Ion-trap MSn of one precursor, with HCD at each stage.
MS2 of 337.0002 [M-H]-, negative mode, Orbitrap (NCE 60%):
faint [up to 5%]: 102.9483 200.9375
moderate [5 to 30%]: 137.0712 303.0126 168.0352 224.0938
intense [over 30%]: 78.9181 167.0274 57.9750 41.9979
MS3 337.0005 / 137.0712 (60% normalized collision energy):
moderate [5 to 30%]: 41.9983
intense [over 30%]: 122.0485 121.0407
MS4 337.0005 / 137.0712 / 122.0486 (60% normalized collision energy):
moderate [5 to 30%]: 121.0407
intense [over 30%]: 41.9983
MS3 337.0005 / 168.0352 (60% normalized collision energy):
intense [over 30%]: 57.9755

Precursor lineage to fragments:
C14H14BrN2OS-, minus C7H5BrS gives C7H9N2O-, minus CH3 gives C6H6N2O-
C14H14BrN2OS-, minus C7H6Br gives C7H8N2OS-
1. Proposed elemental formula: C14H15BrN2OS
2. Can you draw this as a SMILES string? CCc1c(C)[nH]c(SCc2ccc(Br)cc2)nc1=O
